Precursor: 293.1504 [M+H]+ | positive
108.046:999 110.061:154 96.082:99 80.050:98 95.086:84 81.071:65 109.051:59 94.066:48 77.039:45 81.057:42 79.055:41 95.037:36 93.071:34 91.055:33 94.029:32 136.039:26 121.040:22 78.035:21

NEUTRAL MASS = 292.1423
FORMULA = C15H20N2O4
FRAGMENTS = 110.061 C6H8NO+; 108.046 C6H6NO+; 96.082 C6H10N+
GROUPS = carboxylic acid, amide, pyridine, piperidine
SMILES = c1(=O)cccc(C(=O)N2CCCC(CCC(=O)O)C2)n1C
INSTRUMENT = Bruker timsTOF Pro 2
COLLISION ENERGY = 60 eV
CCS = 163.1
